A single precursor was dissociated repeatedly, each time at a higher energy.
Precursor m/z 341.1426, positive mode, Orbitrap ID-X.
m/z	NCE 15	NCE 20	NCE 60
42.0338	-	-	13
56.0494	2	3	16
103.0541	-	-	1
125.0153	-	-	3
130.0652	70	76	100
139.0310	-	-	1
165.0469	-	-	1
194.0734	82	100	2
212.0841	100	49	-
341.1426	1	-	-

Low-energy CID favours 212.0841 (C11H15ClNO+), whereas high-energy CID favours 130.0652 (C9H8N+).
1. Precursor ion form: [M+H]+
2. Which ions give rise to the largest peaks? 212.0841 C11H15ClNO+; 194.0734 C11H13ClN+; 130.0652 C9H8N+; 56.0494 C3H6N+; 42.0338 C2H4N+
3. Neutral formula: C20H21ClN2O
4. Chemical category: Piperidines / Phenylpiperidines
5. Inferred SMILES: c1cc(Cl)ccc1C1(O)CCN(Cc2c[nH]c3ccccc23)CC1
